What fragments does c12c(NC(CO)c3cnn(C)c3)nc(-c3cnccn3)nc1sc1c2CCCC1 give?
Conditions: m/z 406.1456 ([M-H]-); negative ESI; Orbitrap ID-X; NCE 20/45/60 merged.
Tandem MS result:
Product m/z|height|ion
57.9751|0.04|
81.0452|0.04|C4H5N2-
149.0170|0.03|
150.0375|0.09|
162.0375|0.40|
176.0406|0.13|
202.0437|0.04|C10H8N3S-
254.0497|0.17|C12H8N5S-
267.0700|0.04|C14H11N4S-
280.0654|0.03|C14H10N5S-
281.0844|0.02|
282.0810|0.82|C14H12N5S-
348.1035|0.02|C17H14N7S-
376.1345|0.46|C19H18N7S-
406.1453|1.00|C20H20N7OS-
